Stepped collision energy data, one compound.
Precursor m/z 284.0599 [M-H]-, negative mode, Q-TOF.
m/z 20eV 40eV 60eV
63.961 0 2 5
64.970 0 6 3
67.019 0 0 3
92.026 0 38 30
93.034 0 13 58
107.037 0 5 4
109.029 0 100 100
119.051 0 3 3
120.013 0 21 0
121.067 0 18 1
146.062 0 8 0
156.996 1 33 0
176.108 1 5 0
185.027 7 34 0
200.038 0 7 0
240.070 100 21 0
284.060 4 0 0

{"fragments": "240.070 C11H14NO3S-, 185.027 C8H9O3S-, 156.996 C6H5O3S-, 121.067 C8H9O-, 120.013 C3H6NO2S-, 93.034 C6H5O-, 92.026 C6H4O-", "formula": "C12H15NO5S", "smiles": "CCOc1cccc(S(=O)(=O)N2CC(C(=O)O)C2)c1", "name": "1-(3-ethoxybenzenesulfonyl)azetidine-3-carboxylic acid"}
